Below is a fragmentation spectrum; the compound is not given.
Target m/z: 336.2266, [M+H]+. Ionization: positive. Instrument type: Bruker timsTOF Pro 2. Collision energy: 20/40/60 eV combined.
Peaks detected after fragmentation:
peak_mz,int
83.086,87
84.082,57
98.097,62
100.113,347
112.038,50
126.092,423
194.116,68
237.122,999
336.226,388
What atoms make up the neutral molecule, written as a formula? C16H28F3N3O. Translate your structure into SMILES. C(N1CCC(CCNC(=O)N2CCCC(C)C2)CC1)C(F)(F)F.
